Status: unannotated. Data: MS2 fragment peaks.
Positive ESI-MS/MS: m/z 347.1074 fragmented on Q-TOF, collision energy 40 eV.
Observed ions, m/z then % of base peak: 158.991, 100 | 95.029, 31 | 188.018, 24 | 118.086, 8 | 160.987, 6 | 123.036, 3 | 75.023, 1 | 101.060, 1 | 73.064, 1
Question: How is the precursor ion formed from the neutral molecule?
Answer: [M+H]+
Question: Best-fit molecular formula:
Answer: C14H19FN2O5S
Question: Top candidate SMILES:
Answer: C(CNS(=O)(=O)c1ccc(F)cc1)C(=O)NC(C)(C)C(=O)OC
